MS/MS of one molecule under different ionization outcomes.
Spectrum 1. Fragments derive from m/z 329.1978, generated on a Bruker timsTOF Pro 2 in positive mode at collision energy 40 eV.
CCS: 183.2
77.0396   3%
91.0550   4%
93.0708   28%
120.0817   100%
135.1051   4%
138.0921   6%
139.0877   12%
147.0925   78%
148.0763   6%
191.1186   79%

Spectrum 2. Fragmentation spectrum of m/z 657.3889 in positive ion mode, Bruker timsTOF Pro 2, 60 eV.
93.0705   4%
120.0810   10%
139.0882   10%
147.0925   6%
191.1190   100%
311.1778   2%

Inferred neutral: 328.1905 from 329.1978 as [M+H]+; 328.1908 from 657.3889 as [2M+H]+
Q: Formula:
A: C18H24N4O2
Q: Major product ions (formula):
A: from the [M+H]+ precursor, 191.1186 C11H15N2O+, 148.0763 C9H10NO+, 147.0925 C9H11N2+, 139.0877 C7H11N2O+, 120.0817 C8H10N+
Q: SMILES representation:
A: Cc1n[nH]c(C)c1C1COCCN1C(=O)c1cccc(C(C)C)n1
Q: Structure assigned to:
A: 3-(3,5-dimethyl-1H-pyrazol-4-yl)-4-[6-(propan-2-yl)pyridine-2-carbonyl]morpholine
